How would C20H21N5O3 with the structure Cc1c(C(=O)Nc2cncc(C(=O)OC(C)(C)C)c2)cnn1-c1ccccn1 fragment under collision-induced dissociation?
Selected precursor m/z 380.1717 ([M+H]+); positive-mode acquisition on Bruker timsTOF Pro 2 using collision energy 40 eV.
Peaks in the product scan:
139.051 -- 42 | 140.035 -- 40 | 145.040 -- 21 | 160.088 -- 48 | 165.030 -- 69 | 186.067 -- 999 | 278.104 -- 69 | 306.099 -- 113 | 307.098 -- 35 | 324.109 -- 186
CCS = 206.4
